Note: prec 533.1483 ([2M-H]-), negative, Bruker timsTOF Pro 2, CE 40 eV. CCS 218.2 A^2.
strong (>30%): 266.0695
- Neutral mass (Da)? 267.0775
- Anyone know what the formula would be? C12H14ClN3O2
- What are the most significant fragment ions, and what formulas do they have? 266.0695 C12H13ClN3O2-
